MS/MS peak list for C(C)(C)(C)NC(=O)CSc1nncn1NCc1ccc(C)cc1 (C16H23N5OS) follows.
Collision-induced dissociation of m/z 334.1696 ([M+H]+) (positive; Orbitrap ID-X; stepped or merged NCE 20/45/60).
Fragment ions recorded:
79.0538  95 "C6H7+"; 81.0332  37 "C5H5O+"; 106.0646  53 "C7H8N+"; 131.0598  88; 133.0757  163; 135.0914  459; 159.0549  57; 186.0913  161; 200.0818  999
